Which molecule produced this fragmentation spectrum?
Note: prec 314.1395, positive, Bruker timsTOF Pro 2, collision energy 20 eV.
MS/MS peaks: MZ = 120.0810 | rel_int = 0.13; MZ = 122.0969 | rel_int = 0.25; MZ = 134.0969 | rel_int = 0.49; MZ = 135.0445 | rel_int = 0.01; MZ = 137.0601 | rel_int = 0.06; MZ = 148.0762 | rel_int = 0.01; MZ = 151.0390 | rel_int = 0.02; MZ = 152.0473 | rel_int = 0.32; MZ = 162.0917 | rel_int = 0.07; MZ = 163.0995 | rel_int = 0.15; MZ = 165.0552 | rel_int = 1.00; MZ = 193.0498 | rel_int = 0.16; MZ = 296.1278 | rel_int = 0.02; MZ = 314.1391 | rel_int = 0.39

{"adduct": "[M+H]+", "formula": "C18H19NO4", "smiles": "Cc1ccc(NC(=O)COc2ccc3c(c2)OCCO3)c(C)c1"}
